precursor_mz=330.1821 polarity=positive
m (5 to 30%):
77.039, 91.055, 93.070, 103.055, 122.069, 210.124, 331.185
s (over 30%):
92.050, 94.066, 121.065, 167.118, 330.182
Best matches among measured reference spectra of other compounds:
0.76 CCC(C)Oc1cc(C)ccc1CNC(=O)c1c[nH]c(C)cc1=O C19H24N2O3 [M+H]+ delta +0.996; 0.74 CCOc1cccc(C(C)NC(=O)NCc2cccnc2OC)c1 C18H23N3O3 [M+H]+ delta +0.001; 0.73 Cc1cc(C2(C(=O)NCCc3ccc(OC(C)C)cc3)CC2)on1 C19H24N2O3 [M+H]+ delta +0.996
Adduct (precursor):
[M+H]+
Predicted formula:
C18H23N3O3
Fragmentation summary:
210.124 C10H16N3O2+; 167.118 C9H15N2O+; 121.065 C8H9O+; 94.066 C6H8N+; 92.050 C6H6N+
Which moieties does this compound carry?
methoxy, urea, pyridine, furan
Report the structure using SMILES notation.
COCCN(Cc1cccnc1)C(=O)NC1CCCc2occc21
MS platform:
Bruker timsTOF Pro 2
Collision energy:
stepped 20/40/60 eV
CCS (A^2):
183.1
